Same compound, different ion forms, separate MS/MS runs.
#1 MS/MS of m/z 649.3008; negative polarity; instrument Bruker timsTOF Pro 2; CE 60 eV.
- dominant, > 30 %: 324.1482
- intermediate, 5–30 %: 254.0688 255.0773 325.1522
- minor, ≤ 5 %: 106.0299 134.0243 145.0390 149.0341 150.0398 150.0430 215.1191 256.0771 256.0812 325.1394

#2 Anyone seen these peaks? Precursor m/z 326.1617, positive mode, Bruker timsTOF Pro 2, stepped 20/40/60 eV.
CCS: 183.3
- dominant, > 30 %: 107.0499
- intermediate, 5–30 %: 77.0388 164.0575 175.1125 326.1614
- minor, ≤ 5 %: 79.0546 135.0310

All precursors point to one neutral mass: 325.1540 from 649.3008 as [2M-H]-; 325.1544 from 326.1617 as [M+H]+.
formula: C17H19N5O2
fragments: from the [M+H]+ precursor, 175.1125 C12H15O+, 164.0575 C6H6N5O+, 135.0310 C5H3N4O+, 107.0499 C7H7O+, 77.0388 C6H5+
smiles: c1cc(CNc2nc(=O)c3cn[nH]c3[nH]2)ccc1OC1CCCC1
